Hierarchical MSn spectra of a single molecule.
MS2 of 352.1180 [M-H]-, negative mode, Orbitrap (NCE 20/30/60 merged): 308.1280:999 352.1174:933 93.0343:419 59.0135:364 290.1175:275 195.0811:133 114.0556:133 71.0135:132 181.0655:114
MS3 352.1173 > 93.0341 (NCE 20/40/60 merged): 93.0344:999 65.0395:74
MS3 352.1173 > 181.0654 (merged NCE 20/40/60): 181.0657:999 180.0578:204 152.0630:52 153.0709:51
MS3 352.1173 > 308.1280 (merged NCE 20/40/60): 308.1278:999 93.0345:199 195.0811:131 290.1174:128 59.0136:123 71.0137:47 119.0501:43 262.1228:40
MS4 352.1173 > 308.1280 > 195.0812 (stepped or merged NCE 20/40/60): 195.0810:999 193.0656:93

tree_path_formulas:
C20H18NO5- -(C14H13NO4)-> C6H5O-
C20H18NO5- -(C7H9NO4)-> C13H9O-
C20H18NO5- -(CO2)-> C19H18NO3- -(C5H7NO2)-> C14H11O-
Question: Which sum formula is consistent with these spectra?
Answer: C20H19NO5
Question: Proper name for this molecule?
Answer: 9H-Xanthene-9-propanoic acid, .alpha.-amino-.alpha.-[(1S,2S)-2-carboxycyclopropyl]-, (.alpha.S)-
Question: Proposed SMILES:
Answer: NC(CC1c2ccccc2Oc2ccccc21)(C(=O)O)C1CC1C(=O)O
